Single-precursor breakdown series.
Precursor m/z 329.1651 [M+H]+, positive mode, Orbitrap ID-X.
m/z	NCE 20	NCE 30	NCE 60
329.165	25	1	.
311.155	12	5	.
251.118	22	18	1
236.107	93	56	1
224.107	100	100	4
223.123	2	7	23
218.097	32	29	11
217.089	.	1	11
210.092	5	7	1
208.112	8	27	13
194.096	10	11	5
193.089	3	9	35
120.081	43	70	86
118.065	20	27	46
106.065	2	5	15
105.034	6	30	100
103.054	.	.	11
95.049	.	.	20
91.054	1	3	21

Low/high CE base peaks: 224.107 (C15H14NO+) / 105.034 (C7H5O+).
- Fragment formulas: 311.155 C22H19N2+; 251.118 C16H15N2O+; 236.107 C16H14NO+; 224.107 C15H14NO+; 223.123 C15H15N2+; 218.097 C16H12N+; 217.089 C16H11N+; 208.112 C15H14N+
- Elemental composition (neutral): C22H20N2O
- Structure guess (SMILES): O=C(c1ccccc1)C1N(c2ccccc2)CCN1c1ccccc1
